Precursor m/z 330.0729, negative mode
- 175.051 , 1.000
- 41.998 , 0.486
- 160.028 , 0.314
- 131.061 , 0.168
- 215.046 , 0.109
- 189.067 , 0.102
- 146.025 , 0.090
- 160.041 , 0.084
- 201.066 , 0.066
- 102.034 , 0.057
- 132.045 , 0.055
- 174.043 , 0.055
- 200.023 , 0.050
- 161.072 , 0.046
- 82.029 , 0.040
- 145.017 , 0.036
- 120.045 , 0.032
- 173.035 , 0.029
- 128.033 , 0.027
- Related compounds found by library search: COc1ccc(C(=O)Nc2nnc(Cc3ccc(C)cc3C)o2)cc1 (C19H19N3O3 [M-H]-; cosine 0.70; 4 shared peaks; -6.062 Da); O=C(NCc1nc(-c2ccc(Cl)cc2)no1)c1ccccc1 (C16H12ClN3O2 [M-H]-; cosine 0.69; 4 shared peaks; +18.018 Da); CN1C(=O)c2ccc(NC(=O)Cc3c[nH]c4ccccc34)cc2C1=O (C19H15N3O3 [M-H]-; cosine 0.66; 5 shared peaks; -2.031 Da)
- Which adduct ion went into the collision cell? [M-H]-
- Write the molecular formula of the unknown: C15H13N3O6
- Give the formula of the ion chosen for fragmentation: C15H12N3O6-
- Can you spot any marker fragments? 41.998 = cyanate
- Assigned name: Thalidomide-NH-CH2-COOH
- Structure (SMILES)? O=C(O)CNc1cccc2c1C(=O)N(C1CCC(=O)NC1=O)C2=O
- Which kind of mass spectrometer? Orbitrap ID-X
- CE: NCE 60
